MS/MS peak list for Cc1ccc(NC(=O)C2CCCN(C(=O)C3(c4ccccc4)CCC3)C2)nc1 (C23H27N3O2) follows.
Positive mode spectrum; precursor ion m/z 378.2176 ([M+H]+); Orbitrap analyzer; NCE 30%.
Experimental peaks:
s (30-100%): 112.0754	131.0853. m (5-30%): 84.0805	109.0758	242.1540	270.1491	378.2176. w (0-5%): 121.0761	202.1337	220.1445	226.1593.
